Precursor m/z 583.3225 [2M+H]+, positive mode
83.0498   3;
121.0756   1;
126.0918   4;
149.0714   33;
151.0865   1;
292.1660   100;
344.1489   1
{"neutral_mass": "291.1583", "formula": "C15H21N3O3", "smiles": "Cn1ncc(C(=O)N2CCOC3(CCOC3)C2)c1C1CC1", "name": "9-(5-cyclopropyl-1-methyl-1H-pyrazole-4-carbonyl)-2,6-dioxa-9-azaspiro[4.5]decane", "instrument": "Bruker timsTOF Pro 2", "collision_energy": "40 eV", "ccs": "230.9"}
